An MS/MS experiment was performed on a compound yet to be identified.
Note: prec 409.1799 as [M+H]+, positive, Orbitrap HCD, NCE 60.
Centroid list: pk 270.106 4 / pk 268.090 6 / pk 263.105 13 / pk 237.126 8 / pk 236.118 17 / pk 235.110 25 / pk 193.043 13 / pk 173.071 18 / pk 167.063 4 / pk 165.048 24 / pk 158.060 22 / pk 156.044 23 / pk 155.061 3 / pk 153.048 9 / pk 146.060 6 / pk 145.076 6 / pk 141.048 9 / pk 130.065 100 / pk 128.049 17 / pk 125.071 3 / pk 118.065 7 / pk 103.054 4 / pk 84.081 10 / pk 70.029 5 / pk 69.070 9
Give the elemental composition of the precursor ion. C21H25N6OS+. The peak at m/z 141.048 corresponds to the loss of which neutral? C15H16N4O. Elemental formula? C21H24N6OS. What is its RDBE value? 13. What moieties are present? amide, thioether, benzene ring, pyrimidine. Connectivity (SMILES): Cc1cc(C)nc(SCc2c(C(=O)NC3CCCC3)nnn2-c2ccccc2)n1.
